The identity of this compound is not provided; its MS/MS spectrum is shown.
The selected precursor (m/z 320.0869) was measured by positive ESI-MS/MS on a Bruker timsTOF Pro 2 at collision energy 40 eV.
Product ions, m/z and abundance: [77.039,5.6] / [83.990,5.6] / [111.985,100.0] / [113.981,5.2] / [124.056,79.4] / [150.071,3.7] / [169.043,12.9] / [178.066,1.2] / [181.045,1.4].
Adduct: [M+H]+
Formula: C15H14FN3O2S
Smiles: CN(C(=O)c1cscn1)C1CCN(c2ccccc2F)C1=O
